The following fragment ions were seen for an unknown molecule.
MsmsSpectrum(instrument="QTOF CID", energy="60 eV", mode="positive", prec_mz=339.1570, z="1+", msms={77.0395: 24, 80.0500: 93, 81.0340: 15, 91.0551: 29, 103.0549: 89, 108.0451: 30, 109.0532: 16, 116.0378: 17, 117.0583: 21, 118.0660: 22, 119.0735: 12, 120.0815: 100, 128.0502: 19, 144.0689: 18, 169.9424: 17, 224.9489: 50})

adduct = [M+H]+
formula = C17H18N6O2
smiles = c1ccccc1CC(C(=O)NCc1cccc(=O)[nH]1)n1nnnc1C
